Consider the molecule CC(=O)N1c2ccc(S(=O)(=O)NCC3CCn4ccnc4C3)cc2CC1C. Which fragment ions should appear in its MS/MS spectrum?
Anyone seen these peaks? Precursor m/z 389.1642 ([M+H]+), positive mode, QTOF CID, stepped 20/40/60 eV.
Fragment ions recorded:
       m/z  rel. int.      label
   105.070         30
   117.058         58     C8H7N+
   121.076        155    C7H9N2+
   131.074         27     C9H9N+
   132.081        103    C9H10N+
   135.092         22   C8H11N2+
   146.097         26   C10H12N+
   148.076        418   C9H10NO+
   152.119         50   C8H14N3+
   174.092        369  C11H12NO+
   180.049         23  C9H10NOS+
   190.087         56
   238.054         59 C11H12NO3S+
   347.153         29 C17H23N4O2S+
   389.165       1000 C19H25N4O3S+
CCS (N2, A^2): 187.1
